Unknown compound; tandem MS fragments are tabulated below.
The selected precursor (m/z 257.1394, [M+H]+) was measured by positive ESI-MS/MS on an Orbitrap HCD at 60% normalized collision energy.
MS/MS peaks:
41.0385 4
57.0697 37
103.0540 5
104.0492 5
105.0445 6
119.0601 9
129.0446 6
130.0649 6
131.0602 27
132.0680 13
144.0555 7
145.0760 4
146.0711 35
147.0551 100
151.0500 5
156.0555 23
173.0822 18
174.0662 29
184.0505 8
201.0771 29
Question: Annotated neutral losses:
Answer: C4H8 (butene) to 201.0771
Question: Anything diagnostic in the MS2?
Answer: 57.0697 = butyl cation
Question: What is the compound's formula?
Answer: C14H16N4O
Question: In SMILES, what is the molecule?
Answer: CC(C)(C)n1cc(-c2cccc3[nH]c(=O)[nH]c23)cn1
